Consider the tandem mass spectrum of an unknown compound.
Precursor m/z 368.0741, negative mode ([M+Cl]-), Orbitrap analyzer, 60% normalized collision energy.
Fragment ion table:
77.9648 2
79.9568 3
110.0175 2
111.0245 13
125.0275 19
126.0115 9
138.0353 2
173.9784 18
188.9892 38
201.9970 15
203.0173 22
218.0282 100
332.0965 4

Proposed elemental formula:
C14H20FNO5S
Annotated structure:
CCOc1ccc(S(=O)(=O)NCC2(O)CCOCC2)cc1F
